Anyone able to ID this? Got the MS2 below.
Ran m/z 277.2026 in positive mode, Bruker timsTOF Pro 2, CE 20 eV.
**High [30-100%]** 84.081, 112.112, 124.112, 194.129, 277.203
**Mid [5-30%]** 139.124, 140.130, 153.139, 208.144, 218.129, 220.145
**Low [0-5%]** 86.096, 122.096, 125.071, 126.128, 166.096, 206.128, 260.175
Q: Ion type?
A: [M+H]+
Q: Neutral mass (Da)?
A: 276.1950
Q: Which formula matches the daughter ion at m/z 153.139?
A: C9H17N2+
Q: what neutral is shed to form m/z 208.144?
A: C4H7N
Q: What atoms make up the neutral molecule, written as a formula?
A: C15H24N4O
Q: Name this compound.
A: 2-({cyclopropyl[(pyrrolidin-2-yl)methyl]amino}methyl)-6-ethylpyrimidin-4-ol
Q: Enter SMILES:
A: CCc1cc(O)nc(CN(CC2CCCN2)C2CC2)n1
